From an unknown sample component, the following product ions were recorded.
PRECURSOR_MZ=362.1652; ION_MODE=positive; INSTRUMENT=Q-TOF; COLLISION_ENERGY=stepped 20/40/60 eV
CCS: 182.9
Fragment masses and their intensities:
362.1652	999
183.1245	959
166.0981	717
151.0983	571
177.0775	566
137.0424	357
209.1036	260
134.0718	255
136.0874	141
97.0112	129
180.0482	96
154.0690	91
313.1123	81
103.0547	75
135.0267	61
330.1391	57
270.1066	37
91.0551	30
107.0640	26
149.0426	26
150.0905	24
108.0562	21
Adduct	[M+H]+
Neutral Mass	361.1572
Precursor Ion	C17H24N5O2S+
Fragments	183.1245 C8H15N4O+, 177.0775 C8H9N4O+, 166.0981 C8H12N3O+, 151.0983 C7H11N4+, 137.0424 C8H9S+
Formula	C17H23N5O2S
Rdbe	9
Groups	methoxy, urea, pyrrolidine, thiophene
Smiles	COCc1nc2n(n1)CCCC2NC(=O)N1CCCC1c1cccs1
